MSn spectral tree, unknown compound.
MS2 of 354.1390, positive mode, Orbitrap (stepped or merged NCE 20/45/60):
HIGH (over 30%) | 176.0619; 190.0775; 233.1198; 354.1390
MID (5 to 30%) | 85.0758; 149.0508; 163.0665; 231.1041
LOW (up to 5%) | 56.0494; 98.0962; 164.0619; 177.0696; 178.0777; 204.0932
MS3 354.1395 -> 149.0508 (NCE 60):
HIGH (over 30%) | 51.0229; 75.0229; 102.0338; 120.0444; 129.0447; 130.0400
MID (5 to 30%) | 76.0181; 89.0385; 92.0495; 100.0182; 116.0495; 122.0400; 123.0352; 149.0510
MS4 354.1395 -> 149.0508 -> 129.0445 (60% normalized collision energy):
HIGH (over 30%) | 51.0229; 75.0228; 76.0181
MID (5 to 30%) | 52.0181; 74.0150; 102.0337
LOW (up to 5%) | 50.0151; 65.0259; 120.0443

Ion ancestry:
C15H21FN5O2S+ -(C7H15N3O2S)-> C8H6FN2+ -(FH)-> C8H5N2+
Question: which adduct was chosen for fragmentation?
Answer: [M+H]+
Question: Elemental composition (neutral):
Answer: C15H20FN5O2S
Question: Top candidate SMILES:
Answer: CC(C)NS(=O)(=O)N1CCN(c2ncnc3c(F)cccc23)CC1
